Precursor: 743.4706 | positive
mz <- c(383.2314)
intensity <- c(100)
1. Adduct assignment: [2M+Na]+
2. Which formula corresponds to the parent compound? C21H32N2O3
3. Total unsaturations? 7
4. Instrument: Bruker timsTOF Pro 2
5. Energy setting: 40 eV
6. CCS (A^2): 276.7
